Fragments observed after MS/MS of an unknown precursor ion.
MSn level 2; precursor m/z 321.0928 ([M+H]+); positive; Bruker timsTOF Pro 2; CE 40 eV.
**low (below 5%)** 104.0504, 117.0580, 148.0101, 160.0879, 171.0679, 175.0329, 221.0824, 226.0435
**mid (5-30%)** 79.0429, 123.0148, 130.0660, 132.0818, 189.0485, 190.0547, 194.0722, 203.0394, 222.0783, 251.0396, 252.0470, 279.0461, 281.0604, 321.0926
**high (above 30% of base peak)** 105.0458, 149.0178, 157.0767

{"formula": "C16H12N6S", "smiles": "N#Cc1ccc(Sc2nnc(-c3ccncc3)n2C2CC2)nc1", "name": "6-{[4-cyclopropyl-5-(pyridin-4-yl)-4H-1,2,4-triazol-3-yl]sulfanyl}pyridine-3-carbonitrile"}
